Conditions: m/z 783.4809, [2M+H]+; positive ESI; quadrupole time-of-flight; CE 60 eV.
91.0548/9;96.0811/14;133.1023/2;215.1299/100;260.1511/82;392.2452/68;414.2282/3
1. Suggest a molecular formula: C23H29N5O
2. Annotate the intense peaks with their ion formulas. 392.2452 C23H30N5O+; 260.1511 C13H18N5O+; 215.1299 C12H15N4+; 96.0811 C6H10N+; 91.0548 C7H7+
3. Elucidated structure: CCCC(NC(=O)CN1CCC(c2nnc3ccccn23)CC1)c1ccccc1
